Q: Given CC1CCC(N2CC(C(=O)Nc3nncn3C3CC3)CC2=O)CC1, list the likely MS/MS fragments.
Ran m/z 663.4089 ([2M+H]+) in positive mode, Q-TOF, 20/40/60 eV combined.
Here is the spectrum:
 mass/charge     Relative          Ion
    332.2082         1.00  C17H26N5O2+
    236.1143         0.05  C10H14N5O2+
    207.0882         0.33   C9H11N4O2+
    179.0935         0.15    C8H11N4O+
    126.1283         0.13      C8H16N+
